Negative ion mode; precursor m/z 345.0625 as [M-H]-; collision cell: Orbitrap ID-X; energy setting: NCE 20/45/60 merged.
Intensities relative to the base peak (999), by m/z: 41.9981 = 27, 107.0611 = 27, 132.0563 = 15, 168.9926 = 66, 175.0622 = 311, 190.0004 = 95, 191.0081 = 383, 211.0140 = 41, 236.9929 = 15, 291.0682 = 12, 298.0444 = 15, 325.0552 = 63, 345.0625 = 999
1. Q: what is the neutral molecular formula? C16H12F2N4OS
2. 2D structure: N(C(=O)c1ncnc(C)c1C)c1nc(-c2ccc(F)cc2F)cs1
